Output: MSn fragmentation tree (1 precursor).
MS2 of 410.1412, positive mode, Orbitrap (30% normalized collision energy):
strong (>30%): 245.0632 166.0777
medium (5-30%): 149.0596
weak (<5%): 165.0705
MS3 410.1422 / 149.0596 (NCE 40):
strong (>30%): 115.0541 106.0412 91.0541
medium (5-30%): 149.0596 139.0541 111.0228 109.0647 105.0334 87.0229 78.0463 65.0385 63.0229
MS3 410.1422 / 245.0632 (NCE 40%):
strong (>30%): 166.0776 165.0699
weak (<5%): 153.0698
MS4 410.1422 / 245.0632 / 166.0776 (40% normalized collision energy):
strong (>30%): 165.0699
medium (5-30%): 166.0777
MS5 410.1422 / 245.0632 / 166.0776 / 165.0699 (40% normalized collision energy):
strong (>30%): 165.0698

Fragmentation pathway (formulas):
C23H24NO4S+, minus C14H15NO2S gives C9H9O2+
C23H24NO4S+, minus C9H11NO2 gives C14H13O2S+, minus CH3O2S gives C13H10+, minus H gives C13H9+
Adduct	[M+H]+
Formula	C23H23NO4S
Smiles	COc1ccc(C)cc1C(=O)NC(c1ccccc1)c1cccc(S(C)(=O)=O)c1
